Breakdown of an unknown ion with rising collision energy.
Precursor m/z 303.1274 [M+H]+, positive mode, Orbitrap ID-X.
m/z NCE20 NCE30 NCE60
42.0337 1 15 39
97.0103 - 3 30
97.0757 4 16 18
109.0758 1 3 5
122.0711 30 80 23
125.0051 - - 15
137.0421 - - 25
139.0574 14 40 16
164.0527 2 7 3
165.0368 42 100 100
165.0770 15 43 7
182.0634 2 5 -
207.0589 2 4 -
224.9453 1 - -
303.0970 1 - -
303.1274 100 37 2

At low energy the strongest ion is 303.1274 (C15H19N4OS+), but at high energy 165.0368 (C9H9OS+) outgrows it.
{"formula": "C15H18N4OS", "smiles": "Cn1cc(C=NNC(=O)c2csc3c2CCCC3)c(C)n1", "name": "N'-[(E)-(1,3-dimethyl-1H-pyrazol-4-yl)methylidene]-4,5,6,7-tetrahydro-1-benzothiophene-3-carbohydrazide"}
